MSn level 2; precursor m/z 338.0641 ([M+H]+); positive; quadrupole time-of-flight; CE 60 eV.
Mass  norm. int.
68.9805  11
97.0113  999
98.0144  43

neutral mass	337.0555
candidate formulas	C14H13ClFN5S (+1.2 ppm), C14H15N3O3S2 (+4.0 ppm), C13H18Cl2FN3S (-4.2 ppm), C14H8ClN9 (-6.8 ppm); 97 CHNOPSFCl formulas within 10 ppm
formula	C14H15N3O3S2
groups	sulfonamide, furan, thiophene, pyrazole
name	2,5-dimethyl-N-{1-[(thiophen-3-yl)methyl]-1H-pyrazol-5-yl}furan-3-sulfonamide
smiles	Cc1cc(S(=O)(=O)Nc2ccnn2Cc2ccsc2)c(C)o1
